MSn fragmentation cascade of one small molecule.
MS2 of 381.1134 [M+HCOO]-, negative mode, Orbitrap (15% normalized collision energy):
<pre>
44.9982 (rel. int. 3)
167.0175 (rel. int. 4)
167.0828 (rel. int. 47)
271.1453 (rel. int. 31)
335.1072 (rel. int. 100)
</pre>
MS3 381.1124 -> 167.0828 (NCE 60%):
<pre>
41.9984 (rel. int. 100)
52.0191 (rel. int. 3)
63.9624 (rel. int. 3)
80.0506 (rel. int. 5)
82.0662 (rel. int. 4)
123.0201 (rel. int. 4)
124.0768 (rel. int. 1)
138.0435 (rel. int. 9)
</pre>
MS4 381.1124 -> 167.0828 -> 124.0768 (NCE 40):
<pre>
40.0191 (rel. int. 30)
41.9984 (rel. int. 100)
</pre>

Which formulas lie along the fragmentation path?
C17H21N2O6S- -(C9H10O4S)-> C8H11N2O2- -(CHNO)-> C7H10NO-
FORMULA	C16H20N2O4S
SMILES	CNC(=O)C1(NC(=O)C2Cc3ccccc3S2(=O)=O)CCCC1
